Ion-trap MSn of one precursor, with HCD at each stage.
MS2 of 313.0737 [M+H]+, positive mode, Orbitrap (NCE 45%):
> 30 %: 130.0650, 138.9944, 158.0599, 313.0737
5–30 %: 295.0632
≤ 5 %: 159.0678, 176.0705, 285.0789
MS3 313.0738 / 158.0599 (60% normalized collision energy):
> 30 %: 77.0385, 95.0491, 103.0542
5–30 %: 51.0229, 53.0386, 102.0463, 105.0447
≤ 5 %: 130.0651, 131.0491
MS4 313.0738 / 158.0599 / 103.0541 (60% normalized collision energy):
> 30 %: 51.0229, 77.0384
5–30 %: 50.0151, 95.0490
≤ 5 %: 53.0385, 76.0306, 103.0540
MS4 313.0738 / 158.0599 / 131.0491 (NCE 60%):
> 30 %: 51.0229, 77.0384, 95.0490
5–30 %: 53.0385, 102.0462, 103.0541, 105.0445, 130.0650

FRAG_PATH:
C17H14ClN2O2+, minus C7H6ClNO gives C10H8NO+, minus C2HNO gives C8H7+
C17H14ClN2O2+, minus C7H6ClNO gives C10H8NO+, minus CHN gives C9H7O+
Give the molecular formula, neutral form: C17H13ClN2O2. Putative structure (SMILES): O=C(NCc1ccc(-c2ccco2)nc1)c1ccccc1Cl.
